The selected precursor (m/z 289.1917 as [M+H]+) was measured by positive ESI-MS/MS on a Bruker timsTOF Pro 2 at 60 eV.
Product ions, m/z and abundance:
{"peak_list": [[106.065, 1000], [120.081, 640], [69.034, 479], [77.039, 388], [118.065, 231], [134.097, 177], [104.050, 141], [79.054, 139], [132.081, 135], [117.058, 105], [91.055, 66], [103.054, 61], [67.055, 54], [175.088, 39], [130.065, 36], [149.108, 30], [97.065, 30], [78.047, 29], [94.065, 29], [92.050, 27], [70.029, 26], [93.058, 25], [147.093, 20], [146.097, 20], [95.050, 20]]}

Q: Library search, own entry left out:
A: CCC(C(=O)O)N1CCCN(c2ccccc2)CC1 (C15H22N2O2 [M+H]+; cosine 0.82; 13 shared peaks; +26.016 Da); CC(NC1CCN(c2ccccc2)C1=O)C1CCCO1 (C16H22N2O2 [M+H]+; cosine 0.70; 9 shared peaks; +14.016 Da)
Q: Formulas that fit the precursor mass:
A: C17H24N2O2 (+2.2 ppm), C12H25ClN6 (+5.2 ppm), C10H21FN8O (+7.6 ppm); 10 CHNOPSFCl formulas within 10 ppm
Q: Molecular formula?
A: C17H24N2O2
Q: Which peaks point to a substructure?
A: 77.039 = phenyl
Q: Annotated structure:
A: C(=O)(CC1CCOC1)N1CCCN(c2ccccc2)CC1
